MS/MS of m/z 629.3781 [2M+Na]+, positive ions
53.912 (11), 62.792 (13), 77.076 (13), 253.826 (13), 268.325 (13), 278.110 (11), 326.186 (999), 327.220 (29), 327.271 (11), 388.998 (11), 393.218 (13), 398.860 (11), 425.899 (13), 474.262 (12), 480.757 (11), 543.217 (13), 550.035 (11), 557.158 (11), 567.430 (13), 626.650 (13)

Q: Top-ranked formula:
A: C17H25N3O2
Q: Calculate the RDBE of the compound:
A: 7
Q: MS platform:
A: Bruker timsTOF Pro 2
Q: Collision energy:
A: 20 eV
Q: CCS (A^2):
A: 263.5
